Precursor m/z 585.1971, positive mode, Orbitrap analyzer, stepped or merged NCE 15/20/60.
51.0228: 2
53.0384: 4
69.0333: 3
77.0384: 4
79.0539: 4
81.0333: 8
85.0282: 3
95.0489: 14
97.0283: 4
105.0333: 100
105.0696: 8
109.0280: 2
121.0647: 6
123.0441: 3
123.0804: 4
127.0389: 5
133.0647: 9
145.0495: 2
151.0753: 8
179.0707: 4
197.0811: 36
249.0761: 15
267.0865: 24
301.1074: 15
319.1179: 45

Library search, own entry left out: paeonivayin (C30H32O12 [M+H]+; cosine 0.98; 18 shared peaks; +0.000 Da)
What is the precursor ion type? [M+H]+
Formulas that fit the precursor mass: C18H36Cl2F6N6O2S (-0.6 ppm), C30H32O12 (+0.8 ppm), C27H37Cl2F3O6 (-3.6 ppm); 363 CHNOPSFCl formulas within 5 ppm
Molecular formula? C30H32O12
Which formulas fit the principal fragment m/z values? 319.1179 C17H19O6+; 197.0811 C10H13O4+; 105.0333 C7H5O+
Hallmark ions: 105.0333 = benzoyl
Name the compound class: Terpene glycosides
Natural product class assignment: Terpenoids > Monoterpenoids
Propose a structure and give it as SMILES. c1cccc(C(=O)OCC23C4OC5(O)CC(C)(O4)C2(OC2OC(COC(=O)c4ccccc4)C(O)C(O)C2O)CC53)c1
Library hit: Benzoylpaeoniflorin
Taxa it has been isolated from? Paeonia lactiflora, Paeonia emodi, among others
